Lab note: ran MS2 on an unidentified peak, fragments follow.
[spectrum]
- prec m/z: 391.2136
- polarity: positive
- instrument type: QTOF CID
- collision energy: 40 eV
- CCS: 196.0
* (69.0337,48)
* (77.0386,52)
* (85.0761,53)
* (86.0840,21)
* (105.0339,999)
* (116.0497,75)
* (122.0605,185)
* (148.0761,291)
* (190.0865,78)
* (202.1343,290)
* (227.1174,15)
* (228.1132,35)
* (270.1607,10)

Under [M+H]+, neutral M equals 391.2136 - 1.0073 = 390.2063 Da.
Elemental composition C23H26N4O2 (+1.9 ppm, RDBE 13), picked from 76 formulas within 10 ppm.
Proposed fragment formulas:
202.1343 C12H16N3+, loss of C11H11NO2
190.0865 C11H12NO2+, loss of C12H15N3
148.0761 C9H10NO+, loss of C14H17N3O
122.0605 C7H8NO+, loss of C16H19N3O
105.0339 C7H5O+, loss of C16H22N4O; benzoyl
Best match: CC(CC(=O)N1CCN(Cc2ccc(C#N)cc2)CC1)NC(=O)c1ccccc1 [C23H26N4O2]
